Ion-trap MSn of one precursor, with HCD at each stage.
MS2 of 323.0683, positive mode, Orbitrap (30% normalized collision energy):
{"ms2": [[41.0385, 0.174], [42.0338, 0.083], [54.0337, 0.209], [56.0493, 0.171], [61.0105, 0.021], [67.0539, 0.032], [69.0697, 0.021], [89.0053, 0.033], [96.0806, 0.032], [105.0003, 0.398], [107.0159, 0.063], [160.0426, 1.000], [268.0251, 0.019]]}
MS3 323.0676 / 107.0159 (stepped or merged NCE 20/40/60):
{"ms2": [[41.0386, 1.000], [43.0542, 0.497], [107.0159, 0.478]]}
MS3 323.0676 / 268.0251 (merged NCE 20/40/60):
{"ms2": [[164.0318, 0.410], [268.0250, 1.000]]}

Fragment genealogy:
C12H14F3N2O3S+, minus C9H7F3N2O gives C3H7O2S+
1. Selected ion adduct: [M+H]+
2. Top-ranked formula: C12H13F3N2O3S
3. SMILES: O=S(=O)(C1CC1)N1CC(Oc2ccnc(C(F)(F)F)c2)C1
